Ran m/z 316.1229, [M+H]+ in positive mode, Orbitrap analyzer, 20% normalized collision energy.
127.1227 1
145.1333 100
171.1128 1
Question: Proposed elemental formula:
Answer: C14H19ClFN3O2
Question: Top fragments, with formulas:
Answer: 145.1333 C7H17N2O+
Question: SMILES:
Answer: CC(O)CN1CCN(C(=O)Nc2cc(F)cc(Cl)c2)CC1
